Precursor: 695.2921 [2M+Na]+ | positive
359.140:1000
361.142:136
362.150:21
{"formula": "C17H24N2O3S", "fragments": "359.140 C17H24N2NaO3S+", "instrument": "Bruker timsTOF Pro 2", "collision_energy": "20 eV", "ccs": "260.8"}
